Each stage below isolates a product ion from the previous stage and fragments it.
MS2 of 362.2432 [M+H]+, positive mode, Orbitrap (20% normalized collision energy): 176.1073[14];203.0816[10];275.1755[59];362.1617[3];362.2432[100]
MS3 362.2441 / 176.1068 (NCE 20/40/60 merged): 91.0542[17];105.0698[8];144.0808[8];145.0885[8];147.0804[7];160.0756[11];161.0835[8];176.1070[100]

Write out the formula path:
C20H32N3O3+, minus C9H18N2O2 gives C11H14NO+
Q: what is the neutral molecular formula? C20H31N3O3. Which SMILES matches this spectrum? COc1cccc2c1CCN(CC(=O)NCC(C)(C)N1CCOCC1)C2.
